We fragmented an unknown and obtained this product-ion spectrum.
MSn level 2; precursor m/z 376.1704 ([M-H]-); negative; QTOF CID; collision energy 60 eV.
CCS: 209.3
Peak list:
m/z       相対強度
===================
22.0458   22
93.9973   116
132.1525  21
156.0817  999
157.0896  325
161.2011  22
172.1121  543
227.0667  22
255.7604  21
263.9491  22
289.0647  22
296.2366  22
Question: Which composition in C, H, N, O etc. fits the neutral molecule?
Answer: C19H27N3O3S
Question: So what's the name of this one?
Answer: 6-tert-butyl-N-(1-methanesulfonylpiperidin-3-yl)-1H-indole-2-carboxamide
Question: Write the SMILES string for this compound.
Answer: CC(C)(C)c1ccc2cc(C(=O)NC3CCCN(S(C)(=O)=O)C3)[nH]c2c1
